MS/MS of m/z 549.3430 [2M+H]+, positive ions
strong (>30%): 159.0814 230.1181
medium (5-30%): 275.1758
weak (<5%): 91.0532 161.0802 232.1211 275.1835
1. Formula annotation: C16H22N2O2
2. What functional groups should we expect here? amide, benzene ring
3. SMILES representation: CN(C)C(=O)CN(C)C(=O)c1ccc2c(c1)CCCC2
4. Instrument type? Bruker timsTOF Pro 2
5. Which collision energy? stepped 20/40/60 eV
6. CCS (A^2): 232.5
